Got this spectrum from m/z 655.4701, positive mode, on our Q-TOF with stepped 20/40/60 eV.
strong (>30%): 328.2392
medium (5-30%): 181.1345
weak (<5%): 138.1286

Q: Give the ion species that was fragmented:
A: [2M+H]+
Q: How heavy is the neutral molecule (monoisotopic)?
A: 327.2311
Q: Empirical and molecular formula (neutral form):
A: C20H29N3O
Q: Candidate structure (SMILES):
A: N1(C(=O)NC2CC3CCCC(C2)N3C)CCc2ccccc2CC1
